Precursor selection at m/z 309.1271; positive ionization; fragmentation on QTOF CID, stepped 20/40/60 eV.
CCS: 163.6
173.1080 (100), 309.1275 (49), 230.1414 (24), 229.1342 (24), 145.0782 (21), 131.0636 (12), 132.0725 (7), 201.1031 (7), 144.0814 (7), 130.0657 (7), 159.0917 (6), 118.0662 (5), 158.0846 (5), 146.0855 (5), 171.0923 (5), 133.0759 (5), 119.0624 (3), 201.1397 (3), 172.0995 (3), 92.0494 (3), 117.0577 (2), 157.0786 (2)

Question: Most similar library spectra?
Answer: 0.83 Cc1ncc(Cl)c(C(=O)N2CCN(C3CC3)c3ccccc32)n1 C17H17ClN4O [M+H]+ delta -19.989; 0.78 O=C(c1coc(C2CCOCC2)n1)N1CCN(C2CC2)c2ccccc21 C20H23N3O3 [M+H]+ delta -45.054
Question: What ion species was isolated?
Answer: [M+H]+
Question: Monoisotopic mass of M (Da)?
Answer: 308.1195
Question: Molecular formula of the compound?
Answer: C15H20N2O3S
Question: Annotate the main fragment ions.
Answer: 230.1414 C14H18N2O+, 229.1342 C14H17N2O+, 201.1031 C12H13N2O+, 173.1080 C11H13N2+, 144.0814 C10H10N+
Question: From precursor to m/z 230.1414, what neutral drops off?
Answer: CH3O2S
Question: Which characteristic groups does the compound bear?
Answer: amide; sulfone; aniline nitrogen; benzene ring
Question: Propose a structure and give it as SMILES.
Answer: c12ccccc1N(C(=O)C(C)S(C)(=O)=O)CCN2C1CC1
